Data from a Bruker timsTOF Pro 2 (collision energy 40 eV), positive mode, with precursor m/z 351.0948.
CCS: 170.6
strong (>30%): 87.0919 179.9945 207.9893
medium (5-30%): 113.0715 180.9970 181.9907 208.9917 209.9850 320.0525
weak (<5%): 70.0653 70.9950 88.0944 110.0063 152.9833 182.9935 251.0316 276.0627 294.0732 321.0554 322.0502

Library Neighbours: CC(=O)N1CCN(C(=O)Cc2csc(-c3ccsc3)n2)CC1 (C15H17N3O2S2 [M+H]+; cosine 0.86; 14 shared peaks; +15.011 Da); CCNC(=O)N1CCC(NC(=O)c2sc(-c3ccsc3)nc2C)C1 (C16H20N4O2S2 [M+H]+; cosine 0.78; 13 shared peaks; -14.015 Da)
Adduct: [M+H]+
Candidate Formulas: C15H18N4O2S2 (+1.2 ppm), C20H12F2N2O2 (+2.4 ppm), C19H14N2O5 (-7.8 ppm); 118 CHNOPSFCl formulas within 10 ppm
Formula: C15H18N4O2S2
Name: N-methyl-4-{2-[2-(thiophen-3-yl)-1,3-thiazol-4-yl]acetyl}piperazine-1-carboxamide
Smiles: CNC(=O)N1CCN(C(=O)Cc2csc(-c3ccsc3)n2)CC1
